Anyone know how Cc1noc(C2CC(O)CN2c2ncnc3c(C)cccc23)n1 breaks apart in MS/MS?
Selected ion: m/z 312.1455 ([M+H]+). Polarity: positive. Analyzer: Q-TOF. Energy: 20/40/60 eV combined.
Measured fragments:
312.147	100
184.088	29
185.086	19
143.061	13
228.114	11
172.088	8
210.104	7
199.099	7
